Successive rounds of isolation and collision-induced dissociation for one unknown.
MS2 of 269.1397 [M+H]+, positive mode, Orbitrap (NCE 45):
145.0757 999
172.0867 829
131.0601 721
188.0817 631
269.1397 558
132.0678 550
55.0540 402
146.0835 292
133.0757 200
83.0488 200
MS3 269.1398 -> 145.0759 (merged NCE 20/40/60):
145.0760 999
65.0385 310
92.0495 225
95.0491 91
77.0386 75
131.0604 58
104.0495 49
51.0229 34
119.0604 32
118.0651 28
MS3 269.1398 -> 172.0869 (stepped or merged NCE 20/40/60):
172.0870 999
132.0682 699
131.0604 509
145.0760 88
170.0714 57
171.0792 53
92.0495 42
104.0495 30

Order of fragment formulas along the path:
C15H17N4O+ -(C6H8N2O)-> C9H9N2+
{"formula": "C15H16N4O", "smiles": "Cc1nc2ccccc2n1Cc1noc(C2(C)CC2)n1"}
